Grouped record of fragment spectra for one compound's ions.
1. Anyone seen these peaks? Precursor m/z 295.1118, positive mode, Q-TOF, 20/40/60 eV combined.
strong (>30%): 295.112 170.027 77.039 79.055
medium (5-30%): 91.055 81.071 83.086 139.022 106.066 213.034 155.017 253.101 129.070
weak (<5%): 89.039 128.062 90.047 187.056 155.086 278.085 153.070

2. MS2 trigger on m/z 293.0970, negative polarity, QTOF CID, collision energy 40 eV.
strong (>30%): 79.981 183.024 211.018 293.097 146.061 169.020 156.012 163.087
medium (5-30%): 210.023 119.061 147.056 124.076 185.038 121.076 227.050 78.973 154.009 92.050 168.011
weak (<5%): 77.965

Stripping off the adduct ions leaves 294.1045 from 295.1118 as [M+H]+; 294.1043 from 293.0970 as [M-H]-.
formula	C14H18N2O3S
fragments	from the [M-H]- precursor, 211.018 C8H7N2O3S-, 183.024 C7H7N2O2S-, 169.020 C7H7NO2S-, 146.061 C9H8NO-, 79.981 H2NO2S-
name	2-(cyclopent-2-en-1-yl)-N-[(3-sulfamoylphenyl)methyl]acetamide
smiles	N(Cc1cccc(S(N)(=O)=O)c1)C(=O)CC1C=CCC1
